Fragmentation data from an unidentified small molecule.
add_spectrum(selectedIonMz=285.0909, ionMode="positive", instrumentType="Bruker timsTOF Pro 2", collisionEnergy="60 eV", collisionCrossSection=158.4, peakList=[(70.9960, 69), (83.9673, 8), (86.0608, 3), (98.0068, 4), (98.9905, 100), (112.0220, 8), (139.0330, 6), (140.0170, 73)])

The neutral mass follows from [M+H]+ as 285.0909 - 1.0073 = 284.0836 Da.
Accurate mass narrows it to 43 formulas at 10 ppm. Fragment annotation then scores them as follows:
C12H16N2O4S +1.9 ppm, 100%
C13H12N6S -2.8 ppm, 97%
C7H11F3N6O3 -3.0 ppm, 97%
C10H13FN6OS -6.8 ppm, 100%
C12H17ClN4S -9.2 ppm, 100%
Both C12H16N2O4S and C12H17ClN4S annotate the same product ions, yet the formula is C12H16N2O4S (+1.9 ppm, RDBE 6).
Interpretation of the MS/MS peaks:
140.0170 C6H6NOS+, loss of C6H11NO3
139.0330 C6H7N2S+, loss of C6H10O4
112.0220 C5H6NS+, loss of C7H11NO4
98.0068 C4H4NS+, loss of C8H13NO4
Substructures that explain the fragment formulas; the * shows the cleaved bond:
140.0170 *C(=O)c1nc(C)sc1C
112.0220 *c1nc(C)sc1C
The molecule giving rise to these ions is Cc1nc(C(=O)N2CCOCC2CC(=O)O)c(C)s1 (C12H16N2O4S).
